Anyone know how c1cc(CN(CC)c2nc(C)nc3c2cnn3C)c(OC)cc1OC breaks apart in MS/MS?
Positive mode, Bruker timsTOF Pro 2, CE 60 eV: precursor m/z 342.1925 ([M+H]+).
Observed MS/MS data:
{"mz": [65.0389,77.0386,78.0460,91.0543,106.0414,121.0652,147.0673,151.0758],
 "abundance": [4,32,15,67,10,100,3,17],
 "ion": ["","C6H5+","C6H6+","C7H7+","","C8H9O+","C7H7N4+","C9H11O2+"]}
